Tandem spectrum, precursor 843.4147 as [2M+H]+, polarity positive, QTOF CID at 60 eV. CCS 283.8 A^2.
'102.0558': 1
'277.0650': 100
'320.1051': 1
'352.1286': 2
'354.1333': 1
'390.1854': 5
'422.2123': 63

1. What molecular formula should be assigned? C21H31N3O4S
2. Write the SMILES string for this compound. CCC(CC)N(CCOC)C(=O)c1ccc2c(c1)nc(C)n2C1CCS(=O)(=O)C1
